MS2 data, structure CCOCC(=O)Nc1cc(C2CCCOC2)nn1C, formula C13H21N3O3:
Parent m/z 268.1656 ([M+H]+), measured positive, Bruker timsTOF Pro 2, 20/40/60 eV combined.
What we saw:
#m/z (Th), norm. int., ion
110.0720, 7, C5H8N3+
122.0719, 27, C6H8N3+
133.0767, 4, C8H9N2+
147.0923, 2, C9H11N2+
148.0904, 5, 
164.1189, 4, C9H14N3+
176.1187, 15, C10H14N3+
182.1294, 3, C9H16N3O+
194.1292, 23, C10H16N3O+
196.1087, 8, C9H14N3O2+
250.1556, 12, C13H20N3O2+
268.1666, 100, C13H22N3O3+
